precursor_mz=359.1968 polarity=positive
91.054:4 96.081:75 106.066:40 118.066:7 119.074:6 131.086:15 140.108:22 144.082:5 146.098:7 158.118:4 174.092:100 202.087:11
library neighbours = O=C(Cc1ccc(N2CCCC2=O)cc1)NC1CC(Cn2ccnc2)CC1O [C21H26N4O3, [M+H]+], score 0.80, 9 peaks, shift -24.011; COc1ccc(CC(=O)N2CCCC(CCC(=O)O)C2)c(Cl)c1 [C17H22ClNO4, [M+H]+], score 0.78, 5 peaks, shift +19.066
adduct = [M+H]+
formula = C20H26N2O4
smiles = O=C(O)CCC1CCCN(C(=O)Cc2ccc(N3CCCC3=O)cc2)C1
instrument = Bruker timsTOF Pro 2
collision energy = 60 eV
ccs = 177.1
